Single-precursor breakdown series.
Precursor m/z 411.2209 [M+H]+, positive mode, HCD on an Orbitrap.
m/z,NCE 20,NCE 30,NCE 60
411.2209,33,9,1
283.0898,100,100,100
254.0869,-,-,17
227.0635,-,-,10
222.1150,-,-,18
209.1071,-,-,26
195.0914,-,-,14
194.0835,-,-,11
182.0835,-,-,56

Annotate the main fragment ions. 283.0898 C16H15N2OS+; 254.0869 C15H14N2S+; 227.0635 C13H11N2S+; 222.1150 C15H14N2+; 209.1071 C14H13N2+; 195.0914 C13H11N2+; 194.0835 C13H10N2+; 182.0835 C12H10N2+
What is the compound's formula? C23H30N4OS
Tentative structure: CCCN1CCN(C(=O)c2ccc(-c3ccc(N4CCSCC4)nc3)cc2)CC1
Name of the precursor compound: 4-{5-[4-(4-PROPYLPIPERAZINE-1-CARBONYL)PHENYL]PYRIDIN-2-YL}THIOMORPHOLINE
